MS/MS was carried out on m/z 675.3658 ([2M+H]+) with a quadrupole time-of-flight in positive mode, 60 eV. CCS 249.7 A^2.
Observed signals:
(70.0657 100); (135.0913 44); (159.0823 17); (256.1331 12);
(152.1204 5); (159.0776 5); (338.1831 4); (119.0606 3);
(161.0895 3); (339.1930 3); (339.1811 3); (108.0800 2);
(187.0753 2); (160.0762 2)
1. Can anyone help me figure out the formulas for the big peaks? 159.0823 C11H11O+, 135.0913 C8H11N2+, 70.0657 C4H8N+
2. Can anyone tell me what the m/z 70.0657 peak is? C4H8N+
3. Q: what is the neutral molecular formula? C20H23N3O2
4. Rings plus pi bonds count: 11
5. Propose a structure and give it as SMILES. c1nn(C)cc1C1CCCN1C(=O)Cc1coc2cc(C)c(C)cc12
